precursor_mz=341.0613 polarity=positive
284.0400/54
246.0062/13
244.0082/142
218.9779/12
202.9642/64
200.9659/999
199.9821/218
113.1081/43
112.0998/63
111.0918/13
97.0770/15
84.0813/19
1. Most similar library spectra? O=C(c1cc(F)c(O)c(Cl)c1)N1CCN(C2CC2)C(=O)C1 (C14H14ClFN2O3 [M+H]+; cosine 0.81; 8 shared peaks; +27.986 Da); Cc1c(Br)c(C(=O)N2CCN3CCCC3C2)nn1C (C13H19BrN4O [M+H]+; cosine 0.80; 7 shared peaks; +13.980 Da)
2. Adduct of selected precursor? [M+H]+
3. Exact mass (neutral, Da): 340.0535
4. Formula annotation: C13H17BrN4O2
5. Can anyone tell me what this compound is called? 4-(4-bromo-3-ethyl-1H-pyrazole-5-carbonyl)-1-cyclopropylpiperazin-2-one
6. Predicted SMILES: CCc1n[nH]c(C(=O)N2CCN(C3CC3)C(=O)C2)c1Br
7. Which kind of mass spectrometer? Bruker timsTOF Pro 2
8. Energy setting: 40 eV
9. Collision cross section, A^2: 171.0
